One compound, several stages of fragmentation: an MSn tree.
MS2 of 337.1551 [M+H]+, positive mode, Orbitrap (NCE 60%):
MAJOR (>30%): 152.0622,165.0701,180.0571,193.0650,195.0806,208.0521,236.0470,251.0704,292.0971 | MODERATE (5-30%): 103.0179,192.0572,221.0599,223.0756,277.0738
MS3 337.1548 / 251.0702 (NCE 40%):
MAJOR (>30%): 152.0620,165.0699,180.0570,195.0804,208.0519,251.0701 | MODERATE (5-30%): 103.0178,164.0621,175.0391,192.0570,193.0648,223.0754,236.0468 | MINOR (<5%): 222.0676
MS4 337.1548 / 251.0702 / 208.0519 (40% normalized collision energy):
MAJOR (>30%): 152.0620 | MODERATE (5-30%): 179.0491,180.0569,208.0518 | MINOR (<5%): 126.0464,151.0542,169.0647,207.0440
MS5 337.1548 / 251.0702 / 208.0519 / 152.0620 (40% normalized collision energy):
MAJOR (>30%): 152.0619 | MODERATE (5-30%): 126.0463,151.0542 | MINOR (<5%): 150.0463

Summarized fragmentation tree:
C20H21N2O3+, minus C4H10N2 gives C16H11O3+, minus C2H3O gives C14H8O2+, minus C2O2 gives C12H8+
formula: C20H20N2O3
class: Organooxygen compounds / Carbonyl compounds
smiles: COc1ccc2occ(C(=O)c3ccc(N=C(C)N(C)C)cc3)c2c1
